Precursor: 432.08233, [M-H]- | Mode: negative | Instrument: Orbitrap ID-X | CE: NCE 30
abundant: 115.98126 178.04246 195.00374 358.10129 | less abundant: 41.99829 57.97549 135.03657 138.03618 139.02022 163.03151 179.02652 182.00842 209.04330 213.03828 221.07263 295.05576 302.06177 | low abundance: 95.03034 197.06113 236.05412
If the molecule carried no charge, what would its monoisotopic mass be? 433.0896
What's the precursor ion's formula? C23H15FN3O3S-
Product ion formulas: 195.00374 C8H4FN2OS-, 163.03151 C8H4FN2O-, 135.03657 C7H4FN2-, 95.03034 C6H4F-, 57.97549 CNS-, 41.99829 CNO-
m/z 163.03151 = C8H4FN2O-
Which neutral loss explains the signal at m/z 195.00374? C15H11NO2
Hallmark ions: 41.99829 = cyanate
State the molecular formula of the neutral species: C23H16FN3O3S
Rings/DBs: 17
What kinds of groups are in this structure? amide, ketone, thioether, benzene ring, aryl fluoride
Putative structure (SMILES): S(CC(=O)Nc1ccccc1C(=O)c1ccccc1)c1nnc(-c2cccc(F)c2)o1
